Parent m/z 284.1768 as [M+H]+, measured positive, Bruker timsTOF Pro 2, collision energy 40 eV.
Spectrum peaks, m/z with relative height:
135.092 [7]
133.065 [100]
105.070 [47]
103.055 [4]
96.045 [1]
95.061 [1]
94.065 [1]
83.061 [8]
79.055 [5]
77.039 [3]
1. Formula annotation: C17H21N3O
2. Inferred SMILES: Cc1cc(C)cc(C(=O)N2CCCC2c2ccnn2C)c1
